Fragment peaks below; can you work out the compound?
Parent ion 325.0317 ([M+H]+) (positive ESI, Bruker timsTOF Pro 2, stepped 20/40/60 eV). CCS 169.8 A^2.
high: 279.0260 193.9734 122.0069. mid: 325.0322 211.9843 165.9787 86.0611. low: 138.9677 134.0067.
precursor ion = C13H13N2O4S2+
formula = C13H12N2O4S2
groups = carboxylic acid; amide; morpholine; thiophene; thiazole
smiles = O=C(O)C1COCCN1C(=O)c1csc(-c2cccs2)n1
